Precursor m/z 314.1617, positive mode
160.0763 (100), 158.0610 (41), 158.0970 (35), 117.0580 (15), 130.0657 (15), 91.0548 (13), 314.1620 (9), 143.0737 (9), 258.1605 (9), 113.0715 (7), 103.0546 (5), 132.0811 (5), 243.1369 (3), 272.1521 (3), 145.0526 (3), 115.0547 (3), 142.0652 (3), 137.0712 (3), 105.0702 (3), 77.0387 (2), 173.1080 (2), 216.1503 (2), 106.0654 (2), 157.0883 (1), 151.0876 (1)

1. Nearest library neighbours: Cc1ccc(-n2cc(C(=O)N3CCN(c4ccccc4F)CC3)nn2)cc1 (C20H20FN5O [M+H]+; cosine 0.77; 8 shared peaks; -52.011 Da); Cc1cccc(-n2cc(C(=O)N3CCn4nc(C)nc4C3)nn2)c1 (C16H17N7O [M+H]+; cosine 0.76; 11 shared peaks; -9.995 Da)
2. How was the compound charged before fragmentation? [M+H]+
3. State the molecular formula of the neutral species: C16H19N5O2
4. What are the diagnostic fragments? 77.0387 = phenyl
5. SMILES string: CC(=O)N1CCN(C(=O)c2cn(-c3ccc(C)cc3)nn2)CC1
6. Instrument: Bruker timsTOF Pro 2
7. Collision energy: 20/40/60 eV combined
8. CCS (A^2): 173.9
